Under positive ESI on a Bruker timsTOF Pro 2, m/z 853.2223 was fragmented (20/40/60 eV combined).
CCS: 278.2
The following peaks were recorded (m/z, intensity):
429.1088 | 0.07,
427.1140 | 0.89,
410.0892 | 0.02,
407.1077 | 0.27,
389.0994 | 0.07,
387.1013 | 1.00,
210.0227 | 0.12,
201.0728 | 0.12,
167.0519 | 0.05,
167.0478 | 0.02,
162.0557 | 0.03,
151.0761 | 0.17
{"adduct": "[2M+H]+", "formula": "C19H20F2N2O5S", "smiles": "COc1cc(CCNS(=O)(=O)c2ccc3c(c2)CCC(=O)N3)ccc1OC(F)F"}
